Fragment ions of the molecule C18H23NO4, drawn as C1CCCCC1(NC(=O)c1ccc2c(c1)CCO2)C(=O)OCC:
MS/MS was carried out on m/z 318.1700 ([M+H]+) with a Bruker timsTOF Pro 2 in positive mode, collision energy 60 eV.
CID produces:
mz  Rel. Int.
65.0387  6
91.0543  79
119.0495  42
147.0446  100
